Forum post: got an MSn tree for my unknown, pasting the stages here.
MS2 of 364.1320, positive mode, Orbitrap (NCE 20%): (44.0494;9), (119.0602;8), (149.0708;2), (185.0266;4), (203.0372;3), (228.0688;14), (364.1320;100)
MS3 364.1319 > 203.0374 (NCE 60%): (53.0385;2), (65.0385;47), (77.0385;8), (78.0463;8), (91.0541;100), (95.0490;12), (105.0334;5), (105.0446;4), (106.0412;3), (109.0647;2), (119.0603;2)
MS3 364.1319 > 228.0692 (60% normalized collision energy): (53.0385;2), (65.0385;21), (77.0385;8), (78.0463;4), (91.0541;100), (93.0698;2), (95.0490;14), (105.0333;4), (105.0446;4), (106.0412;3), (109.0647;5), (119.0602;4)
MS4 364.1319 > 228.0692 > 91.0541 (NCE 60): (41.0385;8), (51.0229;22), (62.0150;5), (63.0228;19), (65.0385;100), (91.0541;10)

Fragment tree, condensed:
C17H22N3O4S+ -(C7H8N2O)-> C10H14NO3S+ -(C3H7NO3S)-> C7H7+
Q: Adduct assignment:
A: [M+H]+
Q: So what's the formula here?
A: C17H21N3O4S
Q: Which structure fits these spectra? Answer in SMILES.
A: c1(C)ccc(OC)c(S(=O)(=O)N(C)CC(=O)NCc2ccncc2)c1
